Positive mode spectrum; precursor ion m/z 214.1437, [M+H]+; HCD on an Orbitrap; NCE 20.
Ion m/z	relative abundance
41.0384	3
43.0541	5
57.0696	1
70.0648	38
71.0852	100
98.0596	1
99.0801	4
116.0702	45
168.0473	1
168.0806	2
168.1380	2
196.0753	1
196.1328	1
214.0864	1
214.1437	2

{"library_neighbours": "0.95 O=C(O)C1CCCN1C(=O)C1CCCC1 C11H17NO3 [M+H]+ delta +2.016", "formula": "C11H19NO3", "precursor_ion": "C11H20NO3+", "fragments": "116.0702 C5H10NO2+; 99.0801 C6H11O+; 71.0852 C5H11+; 70.0648 C4H8N+; 43.0541 C3H7+; 41.0384 C3H5+", "smiles": "CC(C)C(C)C(=O)NC1(C(=O)O)CCC1"}
